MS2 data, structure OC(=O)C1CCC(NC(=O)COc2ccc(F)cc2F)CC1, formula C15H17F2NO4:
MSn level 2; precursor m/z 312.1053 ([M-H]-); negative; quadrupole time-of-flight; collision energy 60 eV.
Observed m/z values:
30-100%: 89.003 [C6HO-] 129.016 [C6H3F2O-] | 5-30%: 109.009 [C6H2FO-] 138.035 | 0-5%: 124.077 [C7H10NO-] 136.020 [C7H3FNO-] 142.086 [C7H12NO2-]
CCS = 179.1
